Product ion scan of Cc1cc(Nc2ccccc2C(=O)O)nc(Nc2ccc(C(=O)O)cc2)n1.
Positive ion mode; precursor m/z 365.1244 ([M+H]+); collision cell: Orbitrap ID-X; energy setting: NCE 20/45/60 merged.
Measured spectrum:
strong (>30%): 186.0549 347.1135 [C19H15N4O3+] 365.1240 [C19H17N4O4+]
medium (5-30%): 144.0443 145.0396 146.0235 162.0546 162.0665 163.0501 185.0708 264.0764 288.0767 [C17H10N3O2+] 306.0872 329.1030 [C19H13N4O2+]
weak (<5%): 65.0385 89.0386 [C7H5+] 116.0494 120.0442 [C7H6NO+] 245.0816 301.0719 [C17H9N4O2+]
